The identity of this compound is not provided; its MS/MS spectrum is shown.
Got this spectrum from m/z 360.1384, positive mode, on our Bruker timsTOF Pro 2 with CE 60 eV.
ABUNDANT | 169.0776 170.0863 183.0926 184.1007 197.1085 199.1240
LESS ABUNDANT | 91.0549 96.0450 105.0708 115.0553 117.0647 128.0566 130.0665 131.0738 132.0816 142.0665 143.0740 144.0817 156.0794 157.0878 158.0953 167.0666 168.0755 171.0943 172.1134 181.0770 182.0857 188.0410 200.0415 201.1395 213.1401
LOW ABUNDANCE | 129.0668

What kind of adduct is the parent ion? [M+H]+. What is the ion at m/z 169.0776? C11H9N2+. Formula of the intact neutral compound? C18H21N3O3S. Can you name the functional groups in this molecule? benzene ring, imidazole. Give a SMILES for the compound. CCc1cccc(CC)c1-n1ccnc1S(=O)(=O)Cc1cc(C)on1. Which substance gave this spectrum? 3-({[1-(2,6-diethylphenyl)-1H-imidazol-2-yl]sulfonyl}methyl)-5-methyl-1,2-oxazole.
